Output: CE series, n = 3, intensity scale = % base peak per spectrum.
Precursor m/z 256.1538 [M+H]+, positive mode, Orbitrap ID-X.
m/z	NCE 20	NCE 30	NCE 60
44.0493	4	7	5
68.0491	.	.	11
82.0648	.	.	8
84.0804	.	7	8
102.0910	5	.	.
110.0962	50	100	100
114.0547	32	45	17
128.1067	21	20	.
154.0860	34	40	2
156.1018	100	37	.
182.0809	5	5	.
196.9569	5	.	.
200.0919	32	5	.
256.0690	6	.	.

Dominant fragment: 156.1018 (C8H14NO2+) at low energy, 110.0962 (C7H12N+) at high energy.
Formula	C13H21NO4
Smiles	C=CCC1(C(=O)O)CCCN1C(=O)OC(C)(C)C
